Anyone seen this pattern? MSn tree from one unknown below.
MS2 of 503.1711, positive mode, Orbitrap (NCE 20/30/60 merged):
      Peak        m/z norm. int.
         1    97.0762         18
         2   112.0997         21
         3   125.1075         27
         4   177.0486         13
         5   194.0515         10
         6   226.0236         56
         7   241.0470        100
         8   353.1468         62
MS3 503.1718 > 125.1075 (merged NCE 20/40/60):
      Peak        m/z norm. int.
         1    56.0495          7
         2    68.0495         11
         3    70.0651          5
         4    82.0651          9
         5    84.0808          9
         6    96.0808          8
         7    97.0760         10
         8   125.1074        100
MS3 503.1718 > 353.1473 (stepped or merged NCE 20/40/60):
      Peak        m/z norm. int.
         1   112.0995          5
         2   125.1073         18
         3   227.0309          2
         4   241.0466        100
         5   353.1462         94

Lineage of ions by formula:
C23H31N6OS3+ -(C16H18N4OS3)-> C7H13N2+
C23H31N6OS3+ -(C7H6N2S)-> C16H25N4OS2+
ADDUCT: [M+H]+
FORMULA: C23H30N6OS3
CLASS: Amino acids, peptides, and analogues
SMILES: CSc1cc(C)nc(SC)c1NC(=O)CN1CCN(CCSc2nc3ccccc3[nH]2)CC1
